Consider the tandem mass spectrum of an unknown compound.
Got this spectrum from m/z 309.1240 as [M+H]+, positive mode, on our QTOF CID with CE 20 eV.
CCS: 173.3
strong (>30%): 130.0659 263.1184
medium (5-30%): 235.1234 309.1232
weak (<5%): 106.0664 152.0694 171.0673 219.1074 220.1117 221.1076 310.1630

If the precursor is [M+H]+, then M = 309.1240 - 1.0073 = 308.1167 Da.
formula_candidates=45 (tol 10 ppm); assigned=C18H16N2O3; error=+2.0 ppm; rdbe=12
My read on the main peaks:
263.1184 C17H15N2O+, loss of formic acid (or H2O + CO) (CH2O2)
235.1234 C16H15N2+, loss of C2H2O3
221.1076 C15H13N2+, loss of C3H4O3
130.0659 C9H8N+, loss of C9H9NO3; indolylmethyl (quinolinium)
These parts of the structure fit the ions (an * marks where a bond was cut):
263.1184 *Cc1cccc(NC(=O)Cc2c[nH]c3ccccc23)c1
130.0659 *Cc1c[nH]c2ccccc12
The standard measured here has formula C18H16N2O3 and structure O=C(O)Cc1cccc(NC(=O)Cc2c[nH]c3ccccc23)c1.
